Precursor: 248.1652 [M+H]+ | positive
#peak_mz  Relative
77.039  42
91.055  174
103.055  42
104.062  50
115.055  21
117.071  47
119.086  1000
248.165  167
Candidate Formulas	C12H22FNO3 (-1.8 ppm), C15H21NO2 (+2.8 ppm), C8H18FN7O (+9.1 ppm); 5 CHNOPSFCl formulas within 10 ppm
Formula	C15H21NO2
Rdbe	6
Smiles	Cc1ccc(CN2CCC(C(=O)O)CC2)cc1C
Instrument	Bruker timsTOF Pro 2
Collision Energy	stepped 20/40/60 eV
Ccs	159.7
